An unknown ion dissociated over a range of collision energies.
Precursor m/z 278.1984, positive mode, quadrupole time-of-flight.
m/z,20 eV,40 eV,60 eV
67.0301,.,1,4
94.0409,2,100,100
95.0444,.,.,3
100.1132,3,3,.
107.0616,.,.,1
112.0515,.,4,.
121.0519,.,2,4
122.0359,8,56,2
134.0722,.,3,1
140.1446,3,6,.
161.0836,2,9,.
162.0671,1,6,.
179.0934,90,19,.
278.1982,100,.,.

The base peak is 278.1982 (C14H24N5O+) when the collision energy is low and 94.0409 (C4H4N3+) when it is high.
1. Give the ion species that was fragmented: [M+H]+
2. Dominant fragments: 179.0934 C8H11N4O+; 122.0359 C5H4N3O+; 94.0409 C4H4N3+
3. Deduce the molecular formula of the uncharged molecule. C14H23N5O
4. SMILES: CC(CNC(=O)c1nccnc1N)N1CCCC(C)C1
5. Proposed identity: 3-amino-N-[2-(3-methylpiperidin-1-yl)propyl]pyrazine-2-carboxamide
